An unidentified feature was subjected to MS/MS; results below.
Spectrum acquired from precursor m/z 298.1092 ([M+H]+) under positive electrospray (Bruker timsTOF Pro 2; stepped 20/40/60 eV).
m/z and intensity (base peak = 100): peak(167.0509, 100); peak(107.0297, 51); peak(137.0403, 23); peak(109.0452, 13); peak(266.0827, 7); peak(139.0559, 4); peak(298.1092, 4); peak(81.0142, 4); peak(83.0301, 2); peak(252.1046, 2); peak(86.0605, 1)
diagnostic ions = 109.0452 = fluorobenzyl
formula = C14H16FNO5
rdbe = 7
groups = carboxylic acid, amide, methoxy, benzene ring, morpholine, aryl fluoride
smiles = COCc1cc(C(=O)N2CCOC(C(=O)O)C2)ccc1F
